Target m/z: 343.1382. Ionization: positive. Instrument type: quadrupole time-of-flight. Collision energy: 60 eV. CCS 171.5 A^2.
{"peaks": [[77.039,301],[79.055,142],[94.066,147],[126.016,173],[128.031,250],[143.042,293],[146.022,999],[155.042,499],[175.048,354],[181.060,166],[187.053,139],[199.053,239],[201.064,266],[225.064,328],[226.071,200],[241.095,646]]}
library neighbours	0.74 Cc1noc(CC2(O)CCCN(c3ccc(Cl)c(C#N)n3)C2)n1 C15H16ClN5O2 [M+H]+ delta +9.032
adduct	[M+H]+
formula	C15H17F3N4O2
fragments	241.095 C12H12F3N2+, 226.071 C11H9F3N2+, 225.064 C11H8F3N2+, 201.064 C9H8F3N2+, 175.048 C7H6F3N2+, 155.042 C7H5F2N2+, 146.022 C6H3F3N+, 128.031 C6H4F2N+
smiles	o1nc(C)nc1CC1(O)CCCN(c2cccc(C(F)(F)F)n2)C1
